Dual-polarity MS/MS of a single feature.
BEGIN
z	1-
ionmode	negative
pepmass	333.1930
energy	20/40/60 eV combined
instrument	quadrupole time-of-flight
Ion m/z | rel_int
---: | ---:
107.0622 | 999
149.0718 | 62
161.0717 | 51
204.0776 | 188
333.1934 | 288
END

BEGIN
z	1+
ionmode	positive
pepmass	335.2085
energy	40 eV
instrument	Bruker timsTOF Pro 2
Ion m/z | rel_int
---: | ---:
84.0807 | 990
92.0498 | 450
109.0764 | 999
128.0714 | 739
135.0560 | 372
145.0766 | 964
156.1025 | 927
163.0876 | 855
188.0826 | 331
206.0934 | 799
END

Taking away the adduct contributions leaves 334.2003 from 333.1930 as [M-H]-, 334.2012 from 335.2085 as [M+H]+.
Formula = C17H26N4O3
Fragments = from the [M-H]- precursor, 204.0776 C10H10N3O2-, 161.0717 C9H9N2O-, 149.0718 C8H9N2O-, 107.0622 C6H7N2-
Smiles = CCOC1CCCN(C(=O)NCCC(=O)Nc2ccc(C)cn2)C1
